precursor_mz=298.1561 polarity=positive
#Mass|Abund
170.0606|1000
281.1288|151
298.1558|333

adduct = [M+H]+
formula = C17H19N3O2
precursor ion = C17H20N3O2+
fragments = 281.1288 C17H17N2O2+, 170.0606 C11H8NO+
neutral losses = H3N (ammonia) to 281.1288
groups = amide; nitrile; benzene ring; pyrrolidine
name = (3S,4S)-1-[4-(1-cyanocyclopropyl)benzoyl]-4-methylpyrrolidine-3-carboxamide
smiles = CC1CN(C(=O)c2ccc(C3(C#N)CC3)cc2)CC1C(N)=O
instrument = Bruker timsTOF Pro 2
collision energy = 20 eV
